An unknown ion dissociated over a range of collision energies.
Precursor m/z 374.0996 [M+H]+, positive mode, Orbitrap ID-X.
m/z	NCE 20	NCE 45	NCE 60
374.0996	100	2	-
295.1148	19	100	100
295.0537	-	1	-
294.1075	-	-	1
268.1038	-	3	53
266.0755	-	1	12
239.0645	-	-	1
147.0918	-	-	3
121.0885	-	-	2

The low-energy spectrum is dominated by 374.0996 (C18H20N3O2S2+), the high-energy spectrum by 295.1148 (C17H17N3S+).
1. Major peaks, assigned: 295.1148 C17H17N3S+, 266.0755 C15H12N3S+
2. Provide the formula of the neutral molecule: C18H19N3O2S2
3. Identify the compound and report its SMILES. CCCc1cc(-c2nc(-c3ccc(NS(C)(=O)=O)cc3)cs2)ccn1
